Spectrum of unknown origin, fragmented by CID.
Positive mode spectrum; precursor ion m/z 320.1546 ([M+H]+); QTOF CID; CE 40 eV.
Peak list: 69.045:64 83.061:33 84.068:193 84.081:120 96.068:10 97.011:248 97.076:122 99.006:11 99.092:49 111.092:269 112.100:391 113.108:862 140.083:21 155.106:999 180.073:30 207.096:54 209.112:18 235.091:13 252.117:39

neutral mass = 319.1467
precursor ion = C15H22N5OS+
fragments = 155.106 C7H13N3O+; 113.108 C6H13N2+; 112.100 C6H12N2+
formula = C15H21N5OS
rdbe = 8
groups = tertiary amine; urea; piperazine; thiophene; imidazole
smiles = CCN1CCN(C(=O)NCc2ccsc2)CC1c1ncc[nH]1
